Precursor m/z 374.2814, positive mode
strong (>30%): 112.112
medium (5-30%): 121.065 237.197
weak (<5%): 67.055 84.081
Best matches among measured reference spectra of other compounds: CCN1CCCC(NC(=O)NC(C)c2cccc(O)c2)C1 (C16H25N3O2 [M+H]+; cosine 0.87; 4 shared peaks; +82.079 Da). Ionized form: [M+H]+. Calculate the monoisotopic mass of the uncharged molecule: 373.2729. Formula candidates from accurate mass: C19H36FN3O3 (+0.1 ppm), C22H35N3O2 (+3.2 ppm), C17H33F2N7 (-6.5 ppm), C14H34F3N7O (-9.6 ppm); 15 CHNOPSFCl formulas within 10 ppm. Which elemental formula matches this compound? C22H35N3O2. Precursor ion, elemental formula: C22H36N3O2+. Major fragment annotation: 237.197 C14H25N2O+; 121.065 C8H9O+; 112.112 C7H14N+. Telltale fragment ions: 84.081 = tetrahydropyridinium (piperidine type). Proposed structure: CC1CCCCN1CCC1CCN(C(=O)NCCc2ccc(O)cc2)CC1. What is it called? N-[2-(4-hydroxyphenyl)ethyl]-4-[2-(2-methylpiperidin-1-yl)ethyl]piperidine-1-carboxamide. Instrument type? Bruker timsTOF Pro 2. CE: 60 eV. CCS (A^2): 187.9.
